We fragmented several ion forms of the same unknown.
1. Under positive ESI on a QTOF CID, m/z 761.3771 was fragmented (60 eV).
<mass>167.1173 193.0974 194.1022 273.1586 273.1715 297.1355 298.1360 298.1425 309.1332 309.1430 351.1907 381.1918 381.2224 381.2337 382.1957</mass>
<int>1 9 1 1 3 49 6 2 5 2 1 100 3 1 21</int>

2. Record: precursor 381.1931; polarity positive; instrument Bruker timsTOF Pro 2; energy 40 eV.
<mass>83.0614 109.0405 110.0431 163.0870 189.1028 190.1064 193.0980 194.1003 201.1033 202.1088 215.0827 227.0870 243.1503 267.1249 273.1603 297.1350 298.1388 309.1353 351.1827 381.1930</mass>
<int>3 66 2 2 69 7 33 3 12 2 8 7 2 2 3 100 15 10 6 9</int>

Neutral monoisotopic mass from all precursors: 380.1849 from 761.3771 as [2M+H]+, 380.1858 from 381.1931 as [M+H]+.
Formula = C21H24N4O3
Fragments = from the [M+H]+ precursor, 309.1353 C17H17N4O2+; 297.1350 C16H17N4O2+; 193.0980 C10H13N2O2+; 189.1028 C11H13N2O+; 109.0405 C5H5N2O+
Smiles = n1c(-c2cccc(NC(=O)c3cnn(C4CCOCC4)c3C)c2)oc(C)c1C
